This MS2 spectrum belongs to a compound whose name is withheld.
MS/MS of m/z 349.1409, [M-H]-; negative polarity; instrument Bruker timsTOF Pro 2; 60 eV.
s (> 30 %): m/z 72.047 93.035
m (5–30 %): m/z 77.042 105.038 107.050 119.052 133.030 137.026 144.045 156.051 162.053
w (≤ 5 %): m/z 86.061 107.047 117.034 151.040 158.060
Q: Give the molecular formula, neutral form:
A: C17H22N2O6
Q: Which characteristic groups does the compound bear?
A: carboxylic acid; amide; methoxy; benzene ring; morpholine
Q: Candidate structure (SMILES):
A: COc1ccccc1C(=O)N1CCOC(CN(CC(=O)O)C(C)=O)C1
